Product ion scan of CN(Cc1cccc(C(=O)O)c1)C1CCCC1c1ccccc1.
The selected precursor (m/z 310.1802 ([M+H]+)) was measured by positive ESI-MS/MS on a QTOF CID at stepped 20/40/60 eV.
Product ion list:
[67.055, 3]
[77.039, 4]
[79.055, 2]
[91.055, 100]
[107.050, 3]
[117.070, 2]
[135.045, 34]
[145.102, 31]
[166.087, 13]
[310.181, 59]
